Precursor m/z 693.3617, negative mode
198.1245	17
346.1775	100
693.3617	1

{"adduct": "[2M-H]-", "formula": "C18H25N3O4", "fragments": "346.1775 C18H24N3O4-; 198.1245 C9H16N3O2-", "smiles": "O=C(N(C)C)N1CCC(C(=O)NCC(C(=O)O)c2ccccc2)CC1", "instrument": "Bruker timsTOF Pro 2", "collision_energy": "20 eV", "ccs": "266.7"}
